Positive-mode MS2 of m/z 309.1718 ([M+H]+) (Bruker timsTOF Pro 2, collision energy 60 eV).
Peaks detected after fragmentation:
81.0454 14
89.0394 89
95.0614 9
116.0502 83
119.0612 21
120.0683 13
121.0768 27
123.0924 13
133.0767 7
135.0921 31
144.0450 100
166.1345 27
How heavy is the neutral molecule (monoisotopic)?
308.1637
Deduce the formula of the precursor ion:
C18H21N4O+
What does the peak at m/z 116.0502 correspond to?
C8H6N+
The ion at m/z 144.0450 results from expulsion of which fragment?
C9H15N3
Assigned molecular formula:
C18H20N4O
Which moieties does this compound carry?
amide, benzene ring, indole, imidazole
Tentative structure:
CN(CC1CCc2nccn2C1)C(=O)c1cc2ccccc2[nH]1
